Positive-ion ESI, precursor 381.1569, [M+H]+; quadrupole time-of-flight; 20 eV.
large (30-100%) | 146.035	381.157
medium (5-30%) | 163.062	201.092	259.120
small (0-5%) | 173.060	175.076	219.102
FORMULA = C20H20N4O4
SMILES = O=C(NCC1(c2ccc3c(c2)OCO3)CCOCC1)c1cnn2cccnc12
NAME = N-{[4-(1,3-dioxaindan-5-yl)oxan-4-yl]methyl}pyrazolo[1,5-a]pyrimidine-3-carboxamide
